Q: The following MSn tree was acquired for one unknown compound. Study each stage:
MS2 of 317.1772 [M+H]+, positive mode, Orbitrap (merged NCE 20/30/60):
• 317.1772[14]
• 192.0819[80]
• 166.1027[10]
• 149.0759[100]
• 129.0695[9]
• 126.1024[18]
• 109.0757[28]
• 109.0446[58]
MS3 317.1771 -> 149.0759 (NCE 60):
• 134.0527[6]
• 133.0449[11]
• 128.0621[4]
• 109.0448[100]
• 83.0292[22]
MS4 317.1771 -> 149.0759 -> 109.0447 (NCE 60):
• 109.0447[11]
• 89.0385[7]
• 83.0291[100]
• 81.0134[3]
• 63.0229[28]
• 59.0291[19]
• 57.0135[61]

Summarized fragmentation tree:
C17H22FN4O+ -(C7H12N4O)-> C10H10F+ -(C3H4)-> C7H6F+
{"formula": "C17H21FN4O", "smiles": "Cn1cc(CCNC(=O)N2CCCC2c2ccc(F)cc2)cn1"}
